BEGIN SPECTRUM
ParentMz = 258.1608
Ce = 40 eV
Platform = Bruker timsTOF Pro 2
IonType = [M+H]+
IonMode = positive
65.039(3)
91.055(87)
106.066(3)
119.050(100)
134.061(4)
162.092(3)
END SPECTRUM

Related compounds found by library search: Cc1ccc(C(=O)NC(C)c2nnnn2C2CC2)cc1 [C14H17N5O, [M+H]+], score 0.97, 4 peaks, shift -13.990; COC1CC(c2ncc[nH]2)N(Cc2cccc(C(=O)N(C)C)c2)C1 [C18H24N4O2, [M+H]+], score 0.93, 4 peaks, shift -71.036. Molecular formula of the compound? C15H19N3O. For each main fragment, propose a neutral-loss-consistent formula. 134.061 C8H8NO+; 119.050 C8H7O+; 91.055 C7H7+. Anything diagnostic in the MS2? 91.055 = benzyl/tropylium. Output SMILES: CCNC(=O)c1cccc(Cn2nc(C)cc2C)c1.
